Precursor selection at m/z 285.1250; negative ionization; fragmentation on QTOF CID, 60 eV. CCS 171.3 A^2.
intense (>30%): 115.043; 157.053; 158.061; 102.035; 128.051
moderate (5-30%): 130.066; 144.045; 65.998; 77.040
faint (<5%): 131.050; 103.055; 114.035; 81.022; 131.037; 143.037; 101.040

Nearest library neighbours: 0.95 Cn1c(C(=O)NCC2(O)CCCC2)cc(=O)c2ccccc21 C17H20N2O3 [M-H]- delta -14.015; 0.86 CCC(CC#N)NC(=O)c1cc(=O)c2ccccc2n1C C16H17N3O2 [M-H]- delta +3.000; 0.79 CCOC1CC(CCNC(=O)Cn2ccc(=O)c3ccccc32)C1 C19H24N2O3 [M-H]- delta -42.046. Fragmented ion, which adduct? [M-H]-. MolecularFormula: C16H18N2O3. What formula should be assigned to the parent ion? C16H17N2O3-. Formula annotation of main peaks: 158.061 C10H8NO-, 157.053 C10H7NO-, 130.066 C9H8N-, 128.051 C9H6N-, 115.043 C8H5N-. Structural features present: amide; benzene ring; pyridine. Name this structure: 1-methyl-4-oxo-N-[(oxolan-2-yl)methyl]-1,4-dihydroquinoline-2-carboxamide. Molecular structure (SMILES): Cn1c(C(=O)NCC2CCCO2)cc(=O)c2ccccc21.
